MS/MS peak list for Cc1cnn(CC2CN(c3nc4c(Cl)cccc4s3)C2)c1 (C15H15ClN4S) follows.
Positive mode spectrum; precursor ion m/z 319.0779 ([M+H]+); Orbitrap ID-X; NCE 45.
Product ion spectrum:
TALL (above 30% of base peak): 135.091; 196.993; 237.025
MEDIUM (5-30%): 95.060; 123.091; 169.982; 319.078
SHORT (below 5%): 94.065; 108.081; 210.014
